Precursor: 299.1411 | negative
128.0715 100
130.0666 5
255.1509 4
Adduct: [M-H]-
Formula: C17H20N2O3
Groups: carboxylic acid; amide; benzene ring; indole; piperidine
Smiles: Cc1cn(CC(=O)N2CCCC(C(=O)O)C2)c2ccccc12
Name: 1-[2-(3-methyl-1H-indol-1-yl)acetyl]piperidine-3-carboxylic acid
Instrument: Bruker timsTOF Pro 2
Collision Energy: 40 eV
Ccs: 176.8
